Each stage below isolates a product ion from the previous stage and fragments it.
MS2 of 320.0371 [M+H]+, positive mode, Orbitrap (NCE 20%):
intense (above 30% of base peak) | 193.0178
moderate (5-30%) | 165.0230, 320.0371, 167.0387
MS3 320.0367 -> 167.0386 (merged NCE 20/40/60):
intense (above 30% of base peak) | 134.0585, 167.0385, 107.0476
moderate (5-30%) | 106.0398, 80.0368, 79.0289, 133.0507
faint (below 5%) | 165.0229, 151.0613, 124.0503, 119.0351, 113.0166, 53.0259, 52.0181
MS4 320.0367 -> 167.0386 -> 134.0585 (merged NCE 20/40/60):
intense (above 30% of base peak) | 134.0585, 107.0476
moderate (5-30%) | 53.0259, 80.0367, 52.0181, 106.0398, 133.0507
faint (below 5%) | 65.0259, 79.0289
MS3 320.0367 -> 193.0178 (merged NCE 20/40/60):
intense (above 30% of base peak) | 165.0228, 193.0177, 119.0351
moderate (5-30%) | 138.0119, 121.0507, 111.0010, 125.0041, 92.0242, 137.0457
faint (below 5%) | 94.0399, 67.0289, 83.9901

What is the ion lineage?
C13H11ClN5OS+ -(C7H4ClNO)-> C6H7N4S+ -(HS)-> C6H6N4+
C13H11ClN5OS+ -(C6H6ClN)-> C7H5N4OS+
What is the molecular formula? C13H10ClN5OS. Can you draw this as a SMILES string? O=C(CSc1ncnc2nc[nH]c12)Nc1ccccc1Cl.
